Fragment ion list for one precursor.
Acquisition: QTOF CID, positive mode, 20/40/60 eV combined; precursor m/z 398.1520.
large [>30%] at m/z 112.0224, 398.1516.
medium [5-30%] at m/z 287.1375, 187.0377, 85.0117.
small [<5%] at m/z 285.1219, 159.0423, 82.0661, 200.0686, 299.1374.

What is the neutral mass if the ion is [M+H]+? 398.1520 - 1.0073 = 397.1447 Da.
formula_candidates=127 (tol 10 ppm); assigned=C19H22F3N3OS; error=+2.9 ppm; rdbe=9
Reading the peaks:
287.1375 C14H18F3N2O+, loss of C5H5NS
285.1219 C14H16F3N2O+, loss of C5H7NS
159.0423 C8H6F3+, loss of C11H17N3OS
82.0661 C5H8N+, loss of C14H15F3N2OS
Q: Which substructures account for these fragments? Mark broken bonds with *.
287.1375 *N(CC1CCNC1)C(=O)c1ccc(C)c(C(F)(F)F)c1
285.1219 *N(CC1CCNC1)C(=O)c1ccc(C)c(C(F)(F)F)c1
159.0423 *c1ccc(C)c(C(F)(F)F)c1
82.0661 *CC1CCNC1
Identified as Cc1ccc(C(=O)N(Cc2scnc2C)CC2CCNC2)cc1C(F)(F)F (molecular formula C19H22F3N3OS).
